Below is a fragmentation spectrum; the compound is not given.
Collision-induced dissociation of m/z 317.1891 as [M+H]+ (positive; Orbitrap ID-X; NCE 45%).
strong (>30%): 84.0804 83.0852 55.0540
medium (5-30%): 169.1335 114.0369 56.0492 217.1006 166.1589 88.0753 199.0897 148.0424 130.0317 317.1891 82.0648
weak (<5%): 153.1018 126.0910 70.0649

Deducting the [M+H]+ adduct from the precursor gives 317.1891 - 1.0073 = 316.1818 Da.
Only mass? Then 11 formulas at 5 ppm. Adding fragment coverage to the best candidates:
C15H28N2O3S -0.8 ppm, 100%
C13H22F2N6O -1.6 ppm, 91%
C16H21FN6 +2.1 ppm, 81%
C8H25FN8O2S +4.1 ppm, 81%
Second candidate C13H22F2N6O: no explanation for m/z 114.0369. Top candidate C15H28N2O3S: C5H8NS+.
Assigned: C15H28N2O3S; ppm error -0.8; rings + double bonds 3.
Proposed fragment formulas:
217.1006 C9H17N2O2S+, loss of C6H12O
169.1335 C9H17N2O+, loss of C6H12O2S
114.0369 C5H8NS+, loss of C10H21NO3
84.0804 C5H10N+, loss of C10H19NO3S; tetrahydropyridinium (piperidine type)
83.0852 C6H11+, loss of C9H18N2O3S
56.0492 C3H6N+, loss of C12H23NO3S
55.0540 C4H7+, loss of C11H22N2O3S
Pretty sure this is O=S(=O)(C1CCCCC1)N1CCC(N2CCOCC2)CC1 - formula checks out as C15H28N2O3S.
